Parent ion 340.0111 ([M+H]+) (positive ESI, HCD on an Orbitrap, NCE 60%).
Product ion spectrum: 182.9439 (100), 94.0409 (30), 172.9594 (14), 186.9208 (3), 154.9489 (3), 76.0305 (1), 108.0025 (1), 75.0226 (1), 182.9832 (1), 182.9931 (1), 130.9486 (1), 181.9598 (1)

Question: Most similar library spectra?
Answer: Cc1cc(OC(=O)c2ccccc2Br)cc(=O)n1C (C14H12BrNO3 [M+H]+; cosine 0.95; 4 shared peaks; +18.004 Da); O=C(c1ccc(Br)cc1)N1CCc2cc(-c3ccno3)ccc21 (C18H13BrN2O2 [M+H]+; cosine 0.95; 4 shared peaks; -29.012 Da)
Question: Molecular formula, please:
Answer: C13H14BrN3OS
Question: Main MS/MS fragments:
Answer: 182.9439 C7H4BrO+
Question: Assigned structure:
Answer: CC(C)(C)c1nsc(NC(=O)c2ccccc2Br)n1
